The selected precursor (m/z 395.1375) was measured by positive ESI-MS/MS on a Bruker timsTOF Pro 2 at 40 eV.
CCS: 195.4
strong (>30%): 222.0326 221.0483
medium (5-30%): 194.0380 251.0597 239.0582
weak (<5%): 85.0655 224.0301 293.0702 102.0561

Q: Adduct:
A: [M+H]+
Q: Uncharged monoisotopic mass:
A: 394.1295
Q: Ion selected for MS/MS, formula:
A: C19H24ClN2O5+
Q: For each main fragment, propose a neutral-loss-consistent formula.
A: 239.0582 C11H12ClN2O2+; 222.0326 C11H9ClNO2+; 221.0483 C11H10ClN2O+; 194.0380 C10H9ClNO+; 85.0655 C5H9O+
Q: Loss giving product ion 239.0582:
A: C8H12O3
Q: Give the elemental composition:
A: C19H23ClN2O5
Q: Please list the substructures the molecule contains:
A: carboxylic acid; amide; lactam; benzene ring; aryl chloride
Q: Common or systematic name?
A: 3-{1-[1-(4-chlorophenyl)-2-oxopyrrolidin-3-yl]-N-(oxan-4-yl)formamido}propanoic acid
Q: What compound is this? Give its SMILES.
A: C1CC(N(CCC(=O)O)C(=O)C2CCN(c3ccc(Cl)cc3)C2=O)CCO1
